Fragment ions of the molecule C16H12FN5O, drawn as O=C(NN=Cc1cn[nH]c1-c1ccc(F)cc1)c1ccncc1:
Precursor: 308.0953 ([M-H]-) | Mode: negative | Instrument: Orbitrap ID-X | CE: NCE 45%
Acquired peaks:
|m/e|Abundance|
|---:|---:|
|41.9980|100|
|186.0462|93|
|188.0619|22|
|161.0511|21|
|65.0139|17|
|121.0400|7|
|146.0352|5|
|103.0295|3|
|187.0616|3|
|108.0196|3|
|290.0834|2|
